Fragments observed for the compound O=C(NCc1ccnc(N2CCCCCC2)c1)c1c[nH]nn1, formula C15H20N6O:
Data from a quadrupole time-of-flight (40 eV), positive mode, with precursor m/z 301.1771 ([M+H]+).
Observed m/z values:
301.178,12 [C15H21N6O+]  232.145,42 [C13H18N3O+]  206.166,17 [C12H20N3+]  204.150,8 [C12H18N3+]  203.093,14  190.147,100 [C12H18N2+]  189.140,25 [C12H17N2+]  162.067,9 [C8H8N3O+]  147.092,13 [C9H11N2+]  136.097,15  134.083,11 [C8H10N2+]  133.078,10 [C8H9N2+]  121.077,10 [C7H9N2+]  120.069,8 [C7H8N2+]  108.069,25 [C6H8N2+]  107.063,9
Ion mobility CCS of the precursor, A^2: 175.4
